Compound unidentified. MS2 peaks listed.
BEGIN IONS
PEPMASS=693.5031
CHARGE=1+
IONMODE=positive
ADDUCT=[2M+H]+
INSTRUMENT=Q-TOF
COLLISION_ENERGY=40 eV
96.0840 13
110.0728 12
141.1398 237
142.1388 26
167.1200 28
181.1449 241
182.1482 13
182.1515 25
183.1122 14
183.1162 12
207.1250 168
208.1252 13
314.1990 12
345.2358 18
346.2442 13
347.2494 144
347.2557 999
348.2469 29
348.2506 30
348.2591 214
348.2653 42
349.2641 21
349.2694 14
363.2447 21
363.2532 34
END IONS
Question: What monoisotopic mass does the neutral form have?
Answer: 346.2481
Question: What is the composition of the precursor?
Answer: C36H61N12O2+
Question: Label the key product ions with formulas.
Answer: 347.2557 C18H31N6O+; 181.1449 C9H17N4+; 141.1398 C8H17N2+
Question: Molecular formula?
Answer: C18H30N6O
Question: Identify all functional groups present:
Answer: tertiary amine, urea, pyrrolidine
Question: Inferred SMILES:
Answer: CC(C)C(NC(=O)NC1CCN(CC2CC2)C1)c1nnc2n1CCC2
